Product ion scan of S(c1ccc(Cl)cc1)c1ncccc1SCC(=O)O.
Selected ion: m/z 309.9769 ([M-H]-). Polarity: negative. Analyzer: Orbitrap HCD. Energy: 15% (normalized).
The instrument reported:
TALL, above 30% of base peak | 140.9714
MEDIUM, 5-30% | 265.9877, 142.9731, 46.9958
